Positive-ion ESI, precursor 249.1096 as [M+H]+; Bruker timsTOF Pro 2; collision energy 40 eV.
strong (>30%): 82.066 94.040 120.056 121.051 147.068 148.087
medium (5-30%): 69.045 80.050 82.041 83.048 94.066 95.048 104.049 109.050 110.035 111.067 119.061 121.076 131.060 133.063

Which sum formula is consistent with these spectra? C10H12N6O2. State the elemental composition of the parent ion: C10H13N6O2+. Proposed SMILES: O=C(O)C1CCN(c2cncc3nnnn23)CC1.
